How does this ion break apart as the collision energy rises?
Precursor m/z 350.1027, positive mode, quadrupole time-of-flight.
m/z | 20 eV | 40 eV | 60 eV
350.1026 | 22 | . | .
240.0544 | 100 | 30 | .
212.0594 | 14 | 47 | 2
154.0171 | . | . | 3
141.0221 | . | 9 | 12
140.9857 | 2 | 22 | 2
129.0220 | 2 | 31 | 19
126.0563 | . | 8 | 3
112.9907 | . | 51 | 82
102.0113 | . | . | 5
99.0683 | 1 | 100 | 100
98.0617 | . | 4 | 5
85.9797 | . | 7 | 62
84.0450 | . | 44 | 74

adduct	[M+H]+
fragments	240.0544 C10H11ClN3O2+, 212.0594 C9H11ClN3O+, 140.9857 C5H2ClN2O+, 112.9907 C4H2ClN2+, 84.0450 C4H6NO+
formula	C15H16ClN5O3
smiles	Clc1cncnc1C(=O)N1CCOC(C)C1c1nc(C2CC2)no1
